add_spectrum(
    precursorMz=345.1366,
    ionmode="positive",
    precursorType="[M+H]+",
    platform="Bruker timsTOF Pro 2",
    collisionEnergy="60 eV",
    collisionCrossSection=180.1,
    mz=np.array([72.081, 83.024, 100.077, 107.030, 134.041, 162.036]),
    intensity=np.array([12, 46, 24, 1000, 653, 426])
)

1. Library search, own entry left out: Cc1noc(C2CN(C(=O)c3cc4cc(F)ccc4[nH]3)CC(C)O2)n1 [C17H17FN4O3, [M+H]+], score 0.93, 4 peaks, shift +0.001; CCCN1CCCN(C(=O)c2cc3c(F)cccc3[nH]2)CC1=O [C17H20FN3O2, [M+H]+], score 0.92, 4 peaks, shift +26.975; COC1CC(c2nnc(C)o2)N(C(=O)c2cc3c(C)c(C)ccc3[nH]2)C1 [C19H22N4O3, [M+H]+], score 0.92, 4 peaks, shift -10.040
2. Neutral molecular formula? C17H17FN4O3
3. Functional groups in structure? amide, benzene ring, indole, morpholine, aryl fluoride
4. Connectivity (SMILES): Cc1noc(C2CN(C(=O)c3cc4c(F)cccc4[nH]3)CC(C)O2)n1
